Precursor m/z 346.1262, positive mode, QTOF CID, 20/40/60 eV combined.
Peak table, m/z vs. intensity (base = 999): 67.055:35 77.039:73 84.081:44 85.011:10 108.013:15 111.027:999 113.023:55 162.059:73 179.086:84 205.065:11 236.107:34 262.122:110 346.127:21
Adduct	[M+H]+
Precursor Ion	C14H24N3O3S2+
Fragments	262.122 C10H20N3O3S+, 162.059 C6H12NO2S+, 111.027 C6H7S+
Formula	C14H23N3O3S2
Rdbe	5
Groups	sulfonamide, urea, piperidine, thiophene
Smiles	CC(c1cccs1)N(C)C(=O)NC1CCN(S(C)(=O)=O)CC1
Name	1-(1-methanesulfonylpiperidin-4-yl)-3-methyl-3-[1-(thiophen-2-yl)ethyl]urea
